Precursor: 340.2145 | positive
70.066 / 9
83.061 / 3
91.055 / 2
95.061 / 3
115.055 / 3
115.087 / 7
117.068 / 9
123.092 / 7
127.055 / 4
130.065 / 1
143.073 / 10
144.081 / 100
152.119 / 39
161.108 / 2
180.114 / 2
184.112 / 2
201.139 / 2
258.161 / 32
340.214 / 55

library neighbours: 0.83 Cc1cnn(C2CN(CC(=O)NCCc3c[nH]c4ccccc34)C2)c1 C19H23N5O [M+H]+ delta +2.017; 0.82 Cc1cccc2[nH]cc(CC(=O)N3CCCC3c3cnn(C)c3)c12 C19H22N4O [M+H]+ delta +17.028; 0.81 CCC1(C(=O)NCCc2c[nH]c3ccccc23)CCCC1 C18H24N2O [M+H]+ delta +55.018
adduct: [M+H]+
formula: C19H25N5O
groups: amide, secondary amine, benzene ring, indole, pyrazole
smiles: Cc1cnn(CC(C)NCC(=O)NCCc2c[nH]c3ccccc23)c1
instrument: Bruker timsTOF Pro 2
collision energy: 20/40/60 eV combined
ccs: 179.9
